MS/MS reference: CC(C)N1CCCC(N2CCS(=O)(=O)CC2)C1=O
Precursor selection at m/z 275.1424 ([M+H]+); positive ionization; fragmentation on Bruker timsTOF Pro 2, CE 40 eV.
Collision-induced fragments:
strong (>30%): 112.112 [C7H14N+] 188.074 [C8H14NO2S+]
medium (5-30%): 70.066 [C4H8N+] 108.081 [C7H10N+] 124.113 [C8H14N+] 190.089 [C8H16NO2S+]
weak (<5%): 94.066 [C6H8N+] 96.081 [C6H10N+]
